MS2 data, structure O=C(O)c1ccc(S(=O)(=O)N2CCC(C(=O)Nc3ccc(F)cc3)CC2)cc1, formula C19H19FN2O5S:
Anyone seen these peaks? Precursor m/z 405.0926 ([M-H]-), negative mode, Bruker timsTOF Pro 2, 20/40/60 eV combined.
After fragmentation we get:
<peak_mz>405.0930 361.1041 156.0126 141.0018 110.0416 92.0508 79.9808</peak_mz>
<intensity>72 40 100 21 9 25 2</intensity>
<ann>"C19H18FN2O5S-" "C18H18FN2O3S-" "C6H6NO2S-" "C6H5O2S-" "C6H5FN-" "C6H6N-" "H2NO2S-"</ann>
CCS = 188.7
